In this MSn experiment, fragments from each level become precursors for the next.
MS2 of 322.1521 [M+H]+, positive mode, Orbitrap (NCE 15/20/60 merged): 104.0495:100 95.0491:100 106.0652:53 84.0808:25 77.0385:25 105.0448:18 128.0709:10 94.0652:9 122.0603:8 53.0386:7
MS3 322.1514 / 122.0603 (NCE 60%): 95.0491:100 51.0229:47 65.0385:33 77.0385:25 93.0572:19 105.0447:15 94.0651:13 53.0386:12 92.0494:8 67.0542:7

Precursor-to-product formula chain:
C14H20N5O4+, minus C7H12N4O3 gives C7H8NO+
1. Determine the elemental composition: C14H19N5O4
2. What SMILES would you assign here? [N-]=[N+]=Nc1ccccc1COC(=O)NCCCCC(N)C(=O)O
